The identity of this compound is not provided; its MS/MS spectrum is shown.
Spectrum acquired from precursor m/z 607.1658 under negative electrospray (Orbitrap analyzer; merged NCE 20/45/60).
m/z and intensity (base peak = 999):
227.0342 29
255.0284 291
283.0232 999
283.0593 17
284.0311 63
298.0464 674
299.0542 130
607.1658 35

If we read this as [M-H]-, the neutral should be 607.1658 + 1.0073 = 608.1731 Da.
Even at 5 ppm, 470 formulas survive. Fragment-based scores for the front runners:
C33H34ClO7P 0.0 ppm, 100%
C34H34Cl2O6 -0.3 ppm, 100%
C28H32O15 -1.7 ppm, 100%
Result: C28H32O15 (-1.7 ppm, RDBE 13). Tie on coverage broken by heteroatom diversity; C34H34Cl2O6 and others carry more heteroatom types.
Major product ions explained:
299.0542 C16H11O6-, loss of C12H20O9
298.0464 C16H10O6-, loss of C12H21O9
284.0311 C15H8O6-, loss of C13H23O9
283.0232 C15H7O6-, loss of C13H24O9
Annotated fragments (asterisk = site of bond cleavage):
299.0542 *Oc1cc(O)c2c(=O)c(O*)c(-c3ccc(OC)cc3)oc2c1
298.0464 *Oc1cc(O)c2c(=O)c(O*)c(-c3ccc(OC)cc3)oc2c1
Spectrum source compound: COc1ccc(-c2oc3cc(OC4OC(C)C(O)C(O)C4O)cc(O)c3c(=O)c2OC2OC(CO)C(O)C(O)C2O)cc1, C28H32O15.
Classification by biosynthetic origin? Shikimates and Phenylpropanoids; Flavonoids; Flavonols
